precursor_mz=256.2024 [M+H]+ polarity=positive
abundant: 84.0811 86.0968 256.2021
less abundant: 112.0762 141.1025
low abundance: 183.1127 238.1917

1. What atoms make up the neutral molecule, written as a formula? C13H25N3O2
2. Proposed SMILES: CC(O)CN1CCN(C(=O)CN(C)C2CC2)CC1
3. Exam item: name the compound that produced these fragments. 2-[cyclopropyl(methyl)amino]-1-[4-(2-hydroxypropyl)piperazin-1-yl]ethan-1-one
4. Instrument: Bruker timsTOF Pro 2
5. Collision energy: 20 eV
6. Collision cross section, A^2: 164.5
